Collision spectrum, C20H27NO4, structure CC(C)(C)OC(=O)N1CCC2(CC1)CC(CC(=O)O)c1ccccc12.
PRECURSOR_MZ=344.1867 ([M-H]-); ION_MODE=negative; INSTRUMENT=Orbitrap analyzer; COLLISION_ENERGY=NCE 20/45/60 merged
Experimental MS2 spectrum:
s [over 30%]: 344.1860 [C20H26NO4-] / 244.1335 [C15H18NO2-] | m [5 to 30%]: 73.0653 [C4H9O-] / 57.0340 [C3H5O-] | w [up to 5%]: 288.1235 [C16H18NO4-] / 242.1181 [C15H16NO2-] / 200.1439 [C14H18N-] / 41.9980 [CNO-]
